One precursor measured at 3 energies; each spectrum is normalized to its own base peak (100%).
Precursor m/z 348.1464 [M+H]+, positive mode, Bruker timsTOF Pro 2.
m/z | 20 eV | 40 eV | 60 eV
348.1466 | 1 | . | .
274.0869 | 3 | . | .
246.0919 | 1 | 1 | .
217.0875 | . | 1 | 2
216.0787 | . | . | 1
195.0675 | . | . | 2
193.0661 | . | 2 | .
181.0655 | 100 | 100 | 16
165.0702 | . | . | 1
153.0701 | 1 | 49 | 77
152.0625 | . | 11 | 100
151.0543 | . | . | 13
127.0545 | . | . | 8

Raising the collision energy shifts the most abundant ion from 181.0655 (C13H9O+) to 152.0625 (C12H8+).
FRAGMENTS: 181.0655 C13H9O+, 153.0701 C12H9+, 152.0625 C12H8+, 151.0543 C12H7+
FORMULA: C19H17N5O2
SMILES: NC(=O)c1cn(C2CN(C(=O)c3ccccc3-c3ccccc3)C2)nn1
NAME: 1-(1-{[1,1'-biphenyl]-2-carbonyl}azetidin-3-yl)-1H-1,2,3-triazole-4-carboxamide
